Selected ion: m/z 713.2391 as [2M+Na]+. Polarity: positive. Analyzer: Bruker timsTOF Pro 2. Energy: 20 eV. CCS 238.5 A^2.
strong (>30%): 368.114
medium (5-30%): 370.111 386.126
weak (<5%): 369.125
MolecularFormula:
C18H20ClN3O2
Which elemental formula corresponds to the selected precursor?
C36H40Cl2N6NaO4+
